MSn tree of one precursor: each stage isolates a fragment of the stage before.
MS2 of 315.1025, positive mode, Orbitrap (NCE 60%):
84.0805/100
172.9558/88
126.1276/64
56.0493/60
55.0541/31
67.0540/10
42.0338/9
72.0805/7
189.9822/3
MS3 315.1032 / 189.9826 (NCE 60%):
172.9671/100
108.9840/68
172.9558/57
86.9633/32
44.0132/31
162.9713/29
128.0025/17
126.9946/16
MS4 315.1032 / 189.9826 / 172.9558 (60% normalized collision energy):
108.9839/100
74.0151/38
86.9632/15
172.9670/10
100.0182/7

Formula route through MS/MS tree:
C15H21Cl2N2O+, minus C8H15N gives C7H6Cl2NO+, minus H3N gives C7H3Cl2O+
Question: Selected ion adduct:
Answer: [M+H]+
Question: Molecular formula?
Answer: C15H20Cl2N2O
Question: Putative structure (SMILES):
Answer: CC(C)N1CCC(NC(=O)c2c(Cl)cccc2Cl)CC1
